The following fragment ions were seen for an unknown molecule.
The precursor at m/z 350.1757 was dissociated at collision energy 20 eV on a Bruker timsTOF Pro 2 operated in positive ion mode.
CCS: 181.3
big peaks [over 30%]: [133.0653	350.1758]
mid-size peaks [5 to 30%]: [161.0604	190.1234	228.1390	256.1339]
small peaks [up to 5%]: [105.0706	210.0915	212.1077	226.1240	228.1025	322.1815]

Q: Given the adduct [M+H]+, what is the neutral mass? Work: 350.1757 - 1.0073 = 349.1684 Da.
Got 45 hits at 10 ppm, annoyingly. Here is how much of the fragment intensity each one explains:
C19H24FNO4 -1.5 ppm, 98%
C13H25FN5O3P +1.5 ppm, 100%
C22H23NO3 +1.8 ppm, 100%
C16H24N5O2P +4.8 ppm, 97%
C15H20FN7O2 +6.2 ppm, 97%
Coverage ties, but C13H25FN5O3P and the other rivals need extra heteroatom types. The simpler C22H23NO3 is right (+1.8 ppm; RDBE 12).
What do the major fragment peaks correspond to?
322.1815 C21H24NO2+, loss of carbon monoxide (CO)
256.1339 C16H18NO2+, loss of C6H6O
228.1390 C15H18NO+, loss of C7H6O2
212.1077 C14H14NO+, loss of C8H10O2
190.1234 C12H16NO+, loss of C10H8O2
161.0604 C10H9O2+, loss of C12H15NO
133.0653 C9H9O+, loss of C13H15NO2
105.0706 C8H9+, loss of C14H15NO3
Rough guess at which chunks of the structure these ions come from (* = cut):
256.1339 *C1(C(=O)N2CC3(CCOCC3)c3ccccc32)CC1
190.1234 *N1CC2(CCOCC2)c2ccccc21
161.0604 *C(=O)C1(Oc2ccccc2)CC1
133.0653 *C1(Oc2ccccc2)CC1
Spectrum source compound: O=C(N1CC2(CCOCC2)c2ccccc21)C1(Oc2ccccc2)CC1, C22H23NO3.
